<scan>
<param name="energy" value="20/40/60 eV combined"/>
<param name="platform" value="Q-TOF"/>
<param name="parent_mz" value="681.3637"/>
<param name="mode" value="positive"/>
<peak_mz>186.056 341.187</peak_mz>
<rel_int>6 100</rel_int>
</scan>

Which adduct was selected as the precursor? [2M+H]+. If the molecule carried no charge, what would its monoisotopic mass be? 340.1787. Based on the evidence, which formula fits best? C20H24N2O3. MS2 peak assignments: 341.187 C20H25N2O3+; 186.056 C11H8NO2+. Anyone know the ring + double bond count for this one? 10. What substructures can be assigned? amide, methoxy, benzene ring, pyridine, piperidine. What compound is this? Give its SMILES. COc1cnc2ccccc2c1C(=O)N1CCCC2(CCCOC2)C1.
